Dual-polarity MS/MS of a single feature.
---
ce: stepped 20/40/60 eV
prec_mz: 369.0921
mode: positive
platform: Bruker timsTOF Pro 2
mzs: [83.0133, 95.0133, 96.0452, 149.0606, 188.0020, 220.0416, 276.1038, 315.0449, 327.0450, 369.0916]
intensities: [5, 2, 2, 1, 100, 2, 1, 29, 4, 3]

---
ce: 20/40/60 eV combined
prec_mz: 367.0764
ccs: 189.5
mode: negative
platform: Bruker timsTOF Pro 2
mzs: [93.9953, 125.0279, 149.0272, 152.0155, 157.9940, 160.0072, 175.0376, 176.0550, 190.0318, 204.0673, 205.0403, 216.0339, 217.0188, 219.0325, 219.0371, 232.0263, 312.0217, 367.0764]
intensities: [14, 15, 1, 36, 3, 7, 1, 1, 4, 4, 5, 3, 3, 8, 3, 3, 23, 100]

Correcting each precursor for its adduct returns 368.0848 from 369.0921 as [M+H]+, 368.0837 from 367.0764 as [M-H]-.
Question: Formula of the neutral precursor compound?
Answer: C16H17FN2O5S
Question: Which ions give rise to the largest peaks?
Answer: from the [M-H]- precursor, 312.0217 C12H9FN2O5S-; 190.0318 C10H5FNO2-; 160.0072 C5H6NO3S-; 152.0155 C7H3FNO2-
Question: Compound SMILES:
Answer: CNS(=O)(=O)c1cc(C(=O)Nc2cc(F)ccc2OCC2CC2)co1
